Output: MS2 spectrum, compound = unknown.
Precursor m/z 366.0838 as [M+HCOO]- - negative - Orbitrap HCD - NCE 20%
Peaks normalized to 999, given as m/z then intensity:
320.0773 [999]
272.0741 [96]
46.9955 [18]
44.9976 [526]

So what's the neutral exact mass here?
321.0857
The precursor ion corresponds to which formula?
C17H20NO4S2-
Product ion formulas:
320.0773 C16H18NO2S2-; 272.0741 C15H14NO2S-
Which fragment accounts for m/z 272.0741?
C15H14NO2S-
Observed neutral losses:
CH2O2 (formic acid from the adduct) to 320.0773
Give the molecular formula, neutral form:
C16H19NO2S2
Calculate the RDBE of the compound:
8
What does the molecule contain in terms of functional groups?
amide, alcohol, thioether, benzene ring, thiophene
Record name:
N-[2-hydroxy-4-(methylsulfanyl)butyl]-4-(thiophen-3-yl)benzamide
Which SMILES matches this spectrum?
CSCCC(O)CNC(=O)c1ccc(-c2ccsc2)cc1
